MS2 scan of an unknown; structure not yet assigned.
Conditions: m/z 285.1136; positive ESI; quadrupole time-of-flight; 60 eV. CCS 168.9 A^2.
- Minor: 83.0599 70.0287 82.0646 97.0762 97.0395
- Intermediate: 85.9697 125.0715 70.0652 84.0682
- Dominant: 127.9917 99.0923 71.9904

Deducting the [M+H]+ adduct from the precursor gives 285.1136 - 1.0073 = 284.1063 Da.
With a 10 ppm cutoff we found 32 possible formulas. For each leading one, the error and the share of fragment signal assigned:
C10H16N6O2S +2.7 ppm, 100%
C8H18FN4O4P +4.8 ppm, 84%
C7H14F2N6O4 +6.6 ppm, 78%
C13H18FN2O2P -9.4 ppm, 84%
Taking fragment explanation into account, C10H16N6O2S ranks highest (+2.7 ppm; RDBE 6).
Peak-by-peak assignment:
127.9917 C3H2N3OS+, loss of C7H15N3O
125.0715 C6H9N2O+, loss of C4H8N4OS
99.0923 C5H11N2+, loss of C5H6N4O2S
84.0682 C4H8N2+, loss of C6H9N4O2S
83.0599 C4H7N2+, loss of C6H10N4O2S
70.0652 C4H8N+, loss of C6H9N5O2S
Output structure CNC(=O)CN1CCN(C(=O)Nc2cnns2)CC1, formula C10H16N6O2S.
